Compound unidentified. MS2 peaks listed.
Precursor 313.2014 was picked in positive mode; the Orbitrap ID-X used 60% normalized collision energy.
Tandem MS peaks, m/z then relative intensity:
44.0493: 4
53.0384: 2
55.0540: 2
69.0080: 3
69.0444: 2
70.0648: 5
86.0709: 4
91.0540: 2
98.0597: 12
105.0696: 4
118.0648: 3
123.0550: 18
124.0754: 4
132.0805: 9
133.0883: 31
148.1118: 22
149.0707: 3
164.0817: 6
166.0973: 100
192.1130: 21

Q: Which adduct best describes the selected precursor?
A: [M+H]+
Q: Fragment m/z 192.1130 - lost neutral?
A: C8H11N
Q: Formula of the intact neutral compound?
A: C18H24N4O
Q: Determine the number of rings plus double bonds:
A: 9
Q: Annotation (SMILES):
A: Cc1ccc(C)c(N2CCN(c3nc(=O)c(C)c(C)[nH]3)CC2)c1
